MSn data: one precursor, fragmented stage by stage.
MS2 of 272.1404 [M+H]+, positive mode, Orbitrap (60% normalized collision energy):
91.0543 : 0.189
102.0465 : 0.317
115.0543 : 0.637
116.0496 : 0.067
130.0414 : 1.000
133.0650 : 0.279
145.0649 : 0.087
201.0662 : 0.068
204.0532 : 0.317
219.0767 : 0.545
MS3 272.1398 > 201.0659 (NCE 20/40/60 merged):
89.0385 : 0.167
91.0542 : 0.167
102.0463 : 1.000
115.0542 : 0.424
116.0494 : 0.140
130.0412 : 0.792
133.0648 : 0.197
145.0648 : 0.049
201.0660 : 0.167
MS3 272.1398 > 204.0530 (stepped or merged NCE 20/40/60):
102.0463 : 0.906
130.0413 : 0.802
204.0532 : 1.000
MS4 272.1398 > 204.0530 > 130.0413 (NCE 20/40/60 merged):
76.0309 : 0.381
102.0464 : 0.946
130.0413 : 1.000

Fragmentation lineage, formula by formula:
C15H18N3O2+ -(C4H9N)-> C11H9N2O2+
Assigned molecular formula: C15H17N3O2. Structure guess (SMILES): COc1ccccc1-c1cc(C(=O)N2CC(C)C2)[nH]n1.
